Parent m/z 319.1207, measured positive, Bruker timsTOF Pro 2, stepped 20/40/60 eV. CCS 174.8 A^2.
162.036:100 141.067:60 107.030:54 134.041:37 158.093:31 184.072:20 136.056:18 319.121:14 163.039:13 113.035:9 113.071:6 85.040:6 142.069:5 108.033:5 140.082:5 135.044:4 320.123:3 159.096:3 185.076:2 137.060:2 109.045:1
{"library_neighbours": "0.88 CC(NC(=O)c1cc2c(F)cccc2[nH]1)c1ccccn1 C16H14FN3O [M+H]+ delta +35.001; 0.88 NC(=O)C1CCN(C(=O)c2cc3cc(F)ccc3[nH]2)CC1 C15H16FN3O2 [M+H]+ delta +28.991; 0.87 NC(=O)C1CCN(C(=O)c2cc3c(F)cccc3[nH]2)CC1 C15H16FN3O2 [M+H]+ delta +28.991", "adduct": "[M+H]+", "formula": "C15H15FN4O3", "fragments": "162.036 C9H5FNO+; 158.093 C6H12N3O2+; 134.041 C8H5FN+", "smiles": "O=C(NCCCN1C(=O)CNC1=O)c1cc2c(F)cccc2[nH]1"}
